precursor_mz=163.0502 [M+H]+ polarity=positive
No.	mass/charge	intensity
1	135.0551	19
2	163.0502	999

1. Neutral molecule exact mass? 162.0429
2. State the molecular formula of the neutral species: C8H6N2O2
3. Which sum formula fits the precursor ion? C8H7N2O2+
4. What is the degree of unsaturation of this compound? 7
5. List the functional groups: carboxylic acid, pyridine, imidazole
6. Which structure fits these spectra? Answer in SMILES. O=C(O)c1ccc2nccn2c1
7. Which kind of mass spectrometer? Orbitrap ID-X
8. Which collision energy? NCE 20%
